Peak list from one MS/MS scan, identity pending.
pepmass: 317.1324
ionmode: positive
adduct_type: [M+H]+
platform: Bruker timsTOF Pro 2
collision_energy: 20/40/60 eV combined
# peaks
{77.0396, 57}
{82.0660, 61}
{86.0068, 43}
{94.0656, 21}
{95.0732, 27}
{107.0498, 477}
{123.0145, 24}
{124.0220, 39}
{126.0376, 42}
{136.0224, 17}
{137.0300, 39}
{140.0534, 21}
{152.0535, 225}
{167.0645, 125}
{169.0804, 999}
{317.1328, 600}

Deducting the [M+H]+ adduct from the precursor gives 317.1324 - 1.0073 = 316.1251 Da.
Of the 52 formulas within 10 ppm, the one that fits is C17H20N2O2S (+1.8 ppm, RDBE 9).
The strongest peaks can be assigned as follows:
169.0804 C8H13N2S+, loss of C9H8O2
167.0645 C8H11N2S+, loss of C9H10O2
152.0535 C8H10NS+, loss of C9H11NO2
107.0498 C7H7O+, loss of C10H14N2OS; hydroxybenzyl
82.0660 C5H8N+, loss of C12H13NO2S
Conclusion: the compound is O=C(CCc1ccc(O)cc1)N1CCC(c2nccs2)CC1, formula C17H20N2O2S.
